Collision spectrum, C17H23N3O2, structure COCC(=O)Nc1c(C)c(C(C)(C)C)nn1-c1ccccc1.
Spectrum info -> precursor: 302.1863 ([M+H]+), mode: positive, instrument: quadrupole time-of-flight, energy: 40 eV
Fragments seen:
"106.066","0.10" "130.066","0.05" "132.075","0.03" "157.076","0.03"(C10H9N2+) "158.083","0.04"(C10H10N2+) "159.092","0.17"(C10H11N2+) "174.103","0.24"(C10H12N3+) "175.099","0.06" "186.103","1.00"(C11H12N3+) "188.115","0.03" "226.134","0.04"(C14H16N3+) "227.141","0.05" "230.166","0.16"(C14H20N3+) "242.166","0.60"(C15H20N3+) "246.124","0.12"(C13H16N3O2+) "302.187","0.06"(C17H24N3O2+)
Collision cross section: 174.8
